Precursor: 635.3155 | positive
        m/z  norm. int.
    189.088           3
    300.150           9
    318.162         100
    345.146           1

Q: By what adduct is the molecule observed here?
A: [2M+H]+
Q: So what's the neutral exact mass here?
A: 317.1540
Q: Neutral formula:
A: C17H20FN3O2
Q: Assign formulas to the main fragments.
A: 318.162 C17H21FN3O2+
Q: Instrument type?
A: Bruker timsTOF Pro 2
Q: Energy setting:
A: 20 eV
Q: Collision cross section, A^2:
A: 229.3
